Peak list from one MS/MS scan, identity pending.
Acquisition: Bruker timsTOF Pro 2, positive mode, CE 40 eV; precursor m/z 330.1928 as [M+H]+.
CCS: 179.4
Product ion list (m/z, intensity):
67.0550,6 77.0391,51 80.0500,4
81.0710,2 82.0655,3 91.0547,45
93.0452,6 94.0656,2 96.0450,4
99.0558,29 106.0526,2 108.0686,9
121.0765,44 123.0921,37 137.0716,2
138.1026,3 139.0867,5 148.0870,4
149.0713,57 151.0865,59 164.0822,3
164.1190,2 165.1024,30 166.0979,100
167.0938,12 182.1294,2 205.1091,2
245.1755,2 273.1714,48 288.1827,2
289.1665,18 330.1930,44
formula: C17H23N5O2
smiles: CCc1cc(C(=O)NC2CCC(Cc3nnc(C)o3)C2)c(C)nn1
name: 6-ethyl-3-methyl-N-[(1S,3R)-3-[(5-methyl-1,3,4-oxadiazol-2-yl)methyl]cyclopentyl]pyridazine-4-carboxamide
